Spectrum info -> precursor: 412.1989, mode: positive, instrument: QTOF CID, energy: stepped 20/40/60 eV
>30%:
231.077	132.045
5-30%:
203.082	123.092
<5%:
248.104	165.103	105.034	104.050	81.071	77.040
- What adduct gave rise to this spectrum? [M+H]+
- What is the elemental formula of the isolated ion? C21H26N5O4+
- Fingerprint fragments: 77.040 = phenyl
- What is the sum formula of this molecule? C21H25N5O4
- Number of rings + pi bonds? 12
- Can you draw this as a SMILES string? CCn1c(=O)c2ccccc2n(CC(=O)NC2(c3noc(C)n3)CCCCC2)c1=O
